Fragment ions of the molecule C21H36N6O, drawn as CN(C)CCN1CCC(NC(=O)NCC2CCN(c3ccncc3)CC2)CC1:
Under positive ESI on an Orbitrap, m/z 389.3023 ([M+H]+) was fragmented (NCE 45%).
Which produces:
72.0808 / 100 = C4H10N+; 153.1024 / 59 = C8H13N2O+; 127.1230 / 53 = C7H15N2+; 218.1291 / 52 = C12H16N3O+; 192.1497 / 15 = C11H18N3+; 344.2444 / 10 = C19H30N5O+; 110.0964 / 6 = C7H12N+; 198.1604 / 5 = C10H20N3O+; 58.0652 / 4 = C3H8N+; 175.1232 / 3 = C11H15N2+; 70.0651 / 3 = C4H8N+; 232.1448 / 2 = C13H18N3O+
